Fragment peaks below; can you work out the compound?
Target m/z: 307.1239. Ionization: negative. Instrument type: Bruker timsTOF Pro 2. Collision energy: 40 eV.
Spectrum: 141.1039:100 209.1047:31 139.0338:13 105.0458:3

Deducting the [M-H]- adduct from the precursor gives 307.1239 + 1.0073 = 308.1312 Da.
With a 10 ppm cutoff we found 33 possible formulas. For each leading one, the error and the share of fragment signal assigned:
C14H20N4O2S +1.6 ppm, 100%
C9H21ClN8S +4.3 ppm, 100%
C11H18F2N4O4 +5.1 ppm, 100%
Candidates C14H20N4O2S and C9H21ClN8S explain the spectrum equally; C14H20N4O2S is correct (+1.6 ppm, RDBE 7).
Working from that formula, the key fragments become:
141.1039 C7H13N2O-, loss of C7H6N2OS
139.0338 C6H7N2S-, loss of C8H12N2O2
Output: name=4-(carbamoylmethyl)-N-(4-cyclopropyl-1,3-thiazol-2-yl)piperidine-1-carboxamide; formula=C14H20N4O2S; smiles=C1(CC(N)=O)CCN(C(=O)Nc2nc(C3CC3)cs2)CC1
